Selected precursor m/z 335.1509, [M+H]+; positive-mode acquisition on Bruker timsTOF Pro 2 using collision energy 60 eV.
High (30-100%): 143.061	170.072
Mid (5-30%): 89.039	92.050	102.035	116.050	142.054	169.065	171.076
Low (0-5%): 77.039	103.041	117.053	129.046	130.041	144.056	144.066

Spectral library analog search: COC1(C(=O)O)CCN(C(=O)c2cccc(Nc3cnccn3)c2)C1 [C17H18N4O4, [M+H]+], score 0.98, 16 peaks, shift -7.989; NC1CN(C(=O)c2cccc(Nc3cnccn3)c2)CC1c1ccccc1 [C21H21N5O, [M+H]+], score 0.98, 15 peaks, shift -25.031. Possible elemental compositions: C11H20ClFN8O (+1.1 ppm), C16H19FN4O3 (-1.5 ppm), C19H18N4O2 (+1.9 ppm), C8H21ClF2N8O2 (-2.3 ppm), C13H23ClN4O4 (+8.5 ppm); 57 CHNOPSFCl formulas within 10 ppm. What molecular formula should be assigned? C19H18N4O2. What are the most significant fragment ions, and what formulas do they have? 170.072 C10H8N3+, 116.050 C8H6N+, 102.035 C7H4N+. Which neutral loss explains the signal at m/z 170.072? C9H11NO2. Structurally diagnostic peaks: 77.039 = phenyl. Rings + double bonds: 13. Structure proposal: c1(Nc2cccc(C(=O)Nc3cccc(OCC)c3)c2)cnccn1. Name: N-(3-ethoxyphenyl)-3-[(pyrazin-2-yl)amino]benzamide.
